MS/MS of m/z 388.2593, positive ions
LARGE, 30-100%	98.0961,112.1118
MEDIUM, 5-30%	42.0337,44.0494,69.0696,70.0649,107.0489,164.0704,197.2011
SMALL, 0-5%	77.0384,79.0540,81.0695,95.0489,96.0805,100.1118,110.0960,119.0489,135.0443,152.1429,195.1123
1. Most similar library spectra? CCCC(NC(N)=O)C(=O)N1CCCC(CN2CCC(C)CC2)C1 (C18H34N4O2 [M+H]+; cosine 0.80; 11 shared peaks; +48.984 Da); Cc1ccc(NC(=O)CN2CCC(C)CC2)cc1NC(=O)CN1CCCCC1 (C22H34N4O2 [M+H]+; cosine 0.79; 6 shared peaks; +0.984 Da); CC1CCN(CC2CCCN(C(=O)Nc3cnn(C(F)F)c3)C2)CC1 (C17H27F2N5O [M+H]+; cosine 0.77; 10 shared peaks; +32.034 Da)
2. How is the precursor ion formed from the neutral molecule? [M+H]+
3. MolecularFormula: C22H33N3O3
4. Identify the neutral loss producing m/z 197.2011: C10H9NO3
5. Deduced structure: CC1CCN(CC2CCCN(C(=O)CNC(=O)COc3ccccc3)C2)CC1
6. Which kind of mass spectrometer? Orbitrap ID-X
7. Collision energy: NCE 60%
